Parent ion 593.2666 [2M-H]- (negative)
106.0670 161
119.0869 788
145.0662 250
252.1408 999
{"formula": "C18H19NO3", "smiles": "Cc1ccc(C)c(CC(=O)Nc2cccc(CC(=O)O)c2)c1", "instrument": "Bruker timsTOF Pro 2", "collision_energy": "40 eV", "ccs": "236.6"}
